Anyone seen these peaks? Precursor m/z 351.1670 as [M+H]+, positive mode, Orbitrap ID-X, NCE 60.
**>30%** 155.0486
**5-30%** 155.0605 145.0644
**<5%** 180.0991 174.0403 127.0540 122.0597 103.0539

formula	C19H21F3N2O
smiles	O=C(NCC1CCN(CC(F)(F)F)CC1)c1cccc2ccccc12
